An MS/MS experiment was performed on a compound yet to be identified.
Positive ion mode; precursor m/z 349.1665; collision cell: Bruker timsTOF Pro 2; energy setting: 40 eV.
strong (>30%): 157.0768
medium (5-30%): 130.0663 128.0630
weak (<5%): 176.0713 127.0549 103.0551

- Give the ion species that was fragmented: [M+H]+
- What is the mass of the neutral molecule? 348.1586
- Precursor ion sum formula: C20H21N4O2+
- What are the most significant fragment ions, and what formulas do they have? 176.0713 C10H10NO2+, 157.0768 C10H9N2+, 130.0663 C9H8N+
- Any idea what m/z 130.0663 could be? C9H8N+
- Assign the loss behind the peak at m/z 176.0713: C10H11N3
- Give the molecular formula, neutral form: C20H20N4O2
- Number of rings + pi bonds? 13
- List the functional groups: amide, benzene ring, pyridine, pyrazole
- Resolved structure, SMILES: c1cc(-n2cccn2)ccc1CNC(=O)c1cc2c([nH]c1=O)CCCC2
